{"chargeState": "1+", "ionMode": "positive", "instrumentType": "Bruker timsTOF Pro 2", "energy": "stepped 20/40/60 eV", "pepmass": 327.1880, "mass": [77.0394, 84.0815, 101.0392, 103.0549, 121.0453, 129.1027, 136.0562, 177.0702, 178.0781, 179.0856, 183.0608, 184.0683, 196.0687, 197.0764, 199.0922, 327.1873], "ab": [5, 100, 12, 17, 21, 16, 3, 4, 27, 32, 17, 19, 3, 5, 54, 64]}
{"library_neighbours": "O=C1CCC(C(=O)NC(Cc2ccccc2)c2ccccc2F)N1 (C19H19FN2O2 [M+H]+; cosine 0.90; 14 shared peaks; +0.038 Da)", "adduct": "[M+H]+", "neutral_mass": "326.1794", "formula": "C20H23FN2O", "fragments": "199.0922 C14H12F+; 179.0856 C14H11+; 178.0781 C14H10+; 121.0453 C8H6F+; 84.0815 C5H10N+", "groups": "amide; tertiary amine; benzene ring; aryl fluoride", "name": "2-[cyclopropyl(methyl)amino]-N-[1-(2-fluorophenyl)-2-phenylethyl]acetamide", "smiles": "CN(CC(=O)NC(Cc1ccccc1)c1ccccc1F)C1CC1"}
